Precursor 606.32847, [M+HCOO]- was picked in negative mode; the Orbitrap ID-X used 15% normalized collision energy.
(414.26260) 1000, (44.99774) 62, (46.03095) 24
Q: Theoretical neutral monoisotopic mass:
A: 561.3302
Q: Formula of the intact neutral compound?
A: C31H47NO8
Q: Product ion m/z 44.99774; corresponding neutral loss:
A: C31H47NO8
Q: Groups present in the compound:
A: alcohol, methoxy, glycoside, pyridine
Q: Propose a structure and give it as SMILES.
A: OC1C(Oc2c(C)c(CC=C(C)CC=CC(C)=CC(C)C(O)C(C)=CC)nc(OC)c2OC)OC(C)C(O)C1O
Q: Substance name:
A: 3'-Deoxytalopiericidin A1
